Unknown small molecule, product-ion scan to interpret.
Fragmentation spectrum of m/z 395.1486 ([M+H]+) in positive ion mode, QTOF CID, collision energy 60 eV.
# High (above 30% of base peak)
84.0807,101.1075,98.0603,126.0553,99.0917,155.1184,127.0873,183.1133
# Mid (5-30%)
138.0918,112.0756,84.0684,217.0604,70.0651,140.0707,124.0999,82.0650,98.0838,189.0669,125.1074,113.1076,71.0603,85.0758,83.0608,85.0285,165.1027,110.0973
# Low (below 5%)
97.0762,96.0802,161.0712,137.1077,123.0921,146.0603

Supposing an [M+H]+ ion, M works out to 395.1486 - 1.0073 = 394.1413 Da.
Tolerance 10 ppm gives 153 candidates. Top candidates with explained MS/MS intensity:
C18H23ClN4O4 +1.4 ppm, 100%
C17H23N4O5P +1.8 ppm, 100%
C16H22N6O4S -2.5 ppm, 100%
Explained-intensity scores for C18H23ClN4O4 and C17H23N4O5P are indistinguishable; the molecular formula is C18H23ClN4O4 (+1.4 ppm, RDBE 9).
Fragment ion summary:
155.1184 C8H15N2O+, loss of C10H9ClN2O3
138.0918 C8H12NO+, loss of C10H12ClN3O3
127.0873 C6H11N2O+, loss of C12H13ClN2O3
112.0756 C6H10NO+, loss of C12H14ClN3O3
101.1075 C5H13N2+, loss of C13H11ClN2O4
99.0917 C5H11N2+, loss of C13H13ClN2O4
98.0603 C5H8NO+, loss of C13H16ClN3O3
84.0807 C5H10N+, loss of C13H14ClN3O4
84.0684 C4H8N2+, loss of C14H16ClN2O4
Substructure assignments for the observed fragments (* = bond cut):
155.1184 *CCC(=O)N1CCNC(C)C1
127.0873 *C(=O)N1CCNC(C)C1
101.1075 *N1CCNC(C)C1
99.0917 *N1CCNC(C)C1
Structure: COc1cc(-c2noc(CCC(=O)N3CCNC(C)C3)n2)cc(Cl)c1OC (C18H23ClN4O4).
